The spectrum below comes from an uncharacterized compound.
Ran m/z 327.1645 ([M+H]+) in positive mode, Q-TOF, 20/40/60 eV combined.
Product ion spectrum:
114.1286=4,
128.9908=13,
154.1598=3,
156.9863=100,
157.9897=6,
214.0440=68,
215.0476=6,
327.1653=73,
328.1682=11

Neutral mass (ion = [M+H]+): 327.1645 - 1.0073 = 326.1572 Da.
Mass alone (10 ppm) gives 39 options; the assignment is C17H24ClFN2O, error +3.4 ppm, RDBE 6.
The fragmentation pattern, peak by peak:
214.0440 C10H10ClFNO+, loss of C7H15N
156.9863 C7H3ClFO+, loss of C10H22N2
154.1598 C10H20N+, loss of C7H5ClFNO
128.9908 C6H3ClF+, loss of C11H22N2O
114.1286 C7H16N+, loss of C10H9ClFNO
Give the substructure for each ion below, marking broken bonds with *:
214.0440 *CC(C)NC(=O)c1ccc(Cl)cc1F
156.9863 *C(=O)c1ccc(Cl)cc1F
154.1598 *C(C)CN1CC(C)CC(C)C1
128.9908 *c1ccc(Cl)cc1F
Structure: CC1CC(C)CN(CC(C)NC(=O)c2ccc(Cl)cc2F)C1 (C17H24ClFN2O).
